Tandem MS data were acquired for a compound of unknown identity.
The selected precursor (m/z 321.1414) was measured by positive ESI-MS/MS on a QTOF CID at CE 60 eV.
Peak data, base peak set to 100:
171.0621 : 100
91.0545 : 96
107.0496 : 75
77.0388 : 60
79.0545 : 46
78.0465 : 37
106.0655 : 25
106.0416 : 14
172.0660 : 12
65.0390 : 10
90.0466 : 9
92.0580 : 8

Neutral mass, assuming [M+H]+: 321.1414 - 1.0073 = 320.1341 Da.
formula_candidates=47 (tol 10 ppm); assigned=C17H18F2N2O2; error=+1.5 ppm; rdbe=9
Fragment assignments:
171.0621 C9H9F2O+, loss of C8H10N2O
107.0496 C7H7O+, loss of C10H12F2N2O
106.0655 C7H8N+, loss of C10H11F2NO2
106.0416 C7H6O+, loss of C10H13F2N2O
91.0545 C7H7+, loss of C10H12F2N2O2; benzyl/tropylium
79.0545 C6H7+, loss of C11H12F2N2O2
78.0465 C6H6+, loss of C11H13F2N2O2
77.0388 C6H5+, loss of C11H14F2N2O2; phenyl
65.0390 C5H5+, loss of C12H14F2N2O2
Formula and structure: C17H18F2N2O2; NC(=O)C(NCc1cccc(OCC(F)F)c1)c1ccccc1
